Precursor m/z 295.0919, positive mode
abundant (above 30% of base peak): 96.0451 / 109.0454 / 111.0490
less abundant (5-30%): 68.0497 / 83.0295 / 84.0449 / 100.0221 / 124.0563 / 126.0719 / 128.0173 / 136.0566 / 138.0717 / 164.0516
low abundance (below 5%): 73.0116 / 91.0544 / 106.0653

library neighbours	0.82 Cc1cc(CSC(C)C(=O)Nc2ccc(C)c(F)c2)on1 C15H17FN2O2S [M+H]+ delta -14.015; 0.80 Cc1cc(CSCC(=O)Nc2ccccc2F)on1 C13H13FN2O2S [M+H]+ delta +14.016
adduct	[M+H]+
candidate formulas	C15H19O2PS (+1.0 ppm), C14H15FN2O2S (+2.7 ppm), C11H14ClF3N4 (-4.4 ppm); 49 CHNOPSFCl formulas within 10 ppm
formula	C14H15FN2O2S
fragments	138.0717 C8H9FN+, 126.0719 C7H9FN+, 124.0563 C7H7FN+, 109.0454 C7H6F+, 100.0221 C4H6NS+
diagnostic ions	109.0454 = fluorobenzyl
smiles	Cc1cc(CSCC(=O)Nc2ccc(C)c(F)c2)on1
instrument	Bruker timsTOF Pro 2
collision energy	60 eV
ccs	163.2
